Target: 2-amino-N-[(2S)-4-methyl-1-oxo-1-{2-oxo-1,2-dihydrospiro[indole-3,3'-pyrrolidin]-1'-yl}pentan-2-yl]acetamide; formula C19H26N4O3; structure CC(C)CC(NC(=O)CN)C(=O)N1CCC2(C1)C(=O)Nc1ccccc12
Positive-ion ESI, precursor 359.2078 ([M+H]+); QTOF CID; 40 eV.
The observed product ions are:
86.0966	57
132.0814	5
143.1184	22
144.0816	5
146.0603	6
160.0763	54
172.0763	6
189.1033	100
Ion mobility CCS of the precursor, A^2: 188.1
